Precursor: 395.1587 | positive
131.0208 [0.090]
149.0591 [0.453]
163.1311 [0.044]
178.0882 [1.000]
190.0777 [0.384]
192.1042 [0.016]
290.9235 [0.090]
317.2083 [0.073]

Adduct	[M+H]+
Neutral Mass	394.1504
Formula	C20H21F3N2O3
Fragments	149.0591 C9H9O2+
Smiles	CCOc1ccccc1C(=O)NCC(=O)N(C)Cc1ccc(C(F)(F)F)cc1
Instrument	Bruker timsTOF Pro 2
Collision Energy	20/40/60 eV combined
Ccs	267.1
